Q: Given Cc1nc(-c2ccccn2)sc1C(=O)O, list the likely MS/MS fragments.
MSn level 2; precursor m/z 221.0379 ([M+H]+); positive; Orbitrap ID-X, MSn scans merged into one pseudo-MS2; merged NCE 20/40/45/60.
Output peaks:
#m/z (Th)|RA|Ion
44.9793|21|
70.9949|9|
73.0105|12|
83.0127|3|
96.0444|10|
105.0447|15|
110.0600|6|
132.0683|3|
136.0216|5|
177.0482|7|C9H9N2S+
221.0377|100|C10H9N2O2S+
